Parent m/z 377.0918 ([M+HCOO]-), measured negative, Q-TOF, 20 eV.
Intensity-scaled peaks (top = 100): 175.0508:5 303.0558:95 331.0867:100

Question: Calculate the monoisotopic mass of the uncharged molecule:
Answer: 332.0928
Question: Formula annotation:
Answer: C17H17ClN2O3
Question: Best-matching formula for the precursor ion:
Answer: C18H18ClN2O5-
Question: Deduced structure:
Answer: CCOc1cc(Cl)ccc1C(=O)NCc1cccc(C(N)=O)c1
